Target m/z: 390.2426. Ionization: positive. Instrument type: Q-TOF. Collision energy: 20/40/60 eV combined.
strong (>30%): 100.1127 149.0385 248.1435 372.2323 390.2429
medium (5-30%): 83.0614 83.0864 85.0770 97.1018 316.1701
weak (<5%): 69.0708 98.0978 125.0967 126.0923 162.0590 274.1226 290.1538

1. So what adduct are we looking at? [M+H]+
2. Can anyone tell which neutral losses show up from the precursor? H2O (water) to 372.2323
3. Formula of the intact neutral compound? C18H35N3O4S
4. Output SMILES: CC(C)(C)CC(O)CC(=O)N1CCN(S(=O)(=O)N2CCCCCC2)CC1
